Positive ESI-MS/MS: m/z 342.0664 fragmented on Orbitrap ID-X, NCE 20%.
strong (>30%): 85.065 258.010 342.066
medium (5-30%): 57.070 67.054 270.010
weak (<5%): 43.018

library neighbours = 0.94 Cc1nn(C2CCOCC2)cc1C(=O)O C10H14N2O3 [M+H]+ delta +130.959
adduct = [M+H]+
formula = C14H16ClN3O3S
fragments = 270.010 C10H9ClN3O2S+, 258.010 C9H9ClN3O2S+, 85.065 C5H9O+
rdbe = 8
groups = sulfonamide; benzene ring; pyrazole; aryl chloride
smiles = O=S(=O)(Nc1cnn(C2CCOCC2)c1)c1cccc(Cl)c1
